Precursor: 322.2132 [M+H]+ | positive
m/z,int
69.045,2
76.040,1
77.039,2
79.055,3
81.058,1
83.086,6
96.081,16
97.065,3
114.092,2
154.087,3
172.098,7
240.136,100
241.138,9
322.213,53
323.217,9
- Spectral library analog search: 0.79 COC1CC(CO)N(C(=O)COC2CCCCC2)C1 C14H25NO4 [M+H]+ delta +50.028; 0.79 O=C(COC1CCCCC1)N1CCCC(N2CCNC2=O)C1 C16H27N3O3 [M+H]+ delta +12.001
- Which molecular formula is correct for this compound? C17H27N3O3
- Peak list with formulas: 240.136 C11H18N3O3+; 172.098 C8H14NO3+; 96.081 C6H10N+
- Give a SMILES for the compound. CC1(OCC(=O)NC2CC(Cn3ccnc3)CC2O)CCCC1
- MS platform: Bruker timsTOF Pro 2
- Energy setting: stepped 20/40/60 eV
- CCS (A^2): 187.2
